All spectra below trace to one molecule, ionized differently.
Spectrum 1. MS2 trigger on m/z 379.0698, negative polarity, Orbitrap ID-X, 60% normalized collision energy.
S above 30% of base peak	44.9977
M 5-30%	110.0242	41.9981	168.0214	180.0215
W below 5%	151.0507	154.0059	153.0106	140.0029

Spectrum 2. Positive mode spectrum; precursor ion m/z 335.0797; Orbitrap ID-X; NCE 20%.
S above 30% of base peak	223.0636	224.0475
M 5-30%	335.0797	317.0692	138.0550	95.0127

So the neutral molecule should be 334.0716 from 379.0698 as [M+HCOO]-; 334.0724 from 335.0797 as [M+H]+.
Q: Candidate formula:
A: C16H15ClN2O4
Q: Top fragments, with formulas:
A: from the [M+HCOO]- precursor, 180.0215 C9H7ClNO-, 168.0214 C8H7ClNO-, 151.0507 C7H7N2O2-, 110.0242 C5H4NO2-, 41.9981 CNO-
Q: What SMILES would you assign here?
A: O=C(NCCN1Cc2cc(Cl)ccc2OCC1=O)c1ccoc1
